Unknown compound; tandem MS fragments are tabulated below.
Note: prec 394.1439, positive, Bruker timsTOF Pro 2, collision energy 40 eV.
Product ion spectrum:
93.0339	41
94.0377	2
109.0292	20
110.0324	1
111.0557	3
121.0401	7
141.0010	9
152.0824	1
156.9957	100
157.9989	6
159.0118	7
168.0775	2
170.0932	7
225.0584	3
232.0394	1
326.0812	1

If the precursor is [M+H]+, then M = 394.1439 - 1.0073 = 393.1366 Da.
Accurate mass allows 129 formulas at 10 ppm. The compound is C18H23N3O5S (+2.0 ppm, 9 rings plus double bonds).
Candidate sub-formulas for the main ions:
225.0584 C11H13O3S+, loss of C7H11N3O2
170.0932 C7H12N3O2+, loss of C11H12O3S
159.0118 C6H7O3S+, loss of C12H17N3O2
156.9957 C6H5O3S+, loss of C12H19N3O2
141.0010 C6H5O2S+, loss of C12H19N3O3
121.0401 C6H5N2O+, loss of C12H19NO4S
93.0339 C6H5O+, loss of C12H19N3O4S
Cleaved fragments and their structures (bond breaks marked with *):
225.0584 *S(=O)(=O)c1ccc(OC2CCCC2)cc1
170.0932 *N1CCOC(c2nnc(C)o2)C1
159.0118 *Oc1ccc(S(*)(=O)=O)cc1
156.9957 *Oc1ccc(S(*)(=O)=O)cc1
Output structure Cc1nnc(C2CN(S(=O)(=O)c3ccc(OC4CCCC4)cc3)CCO2)o1, formula C18H23N3O5S.
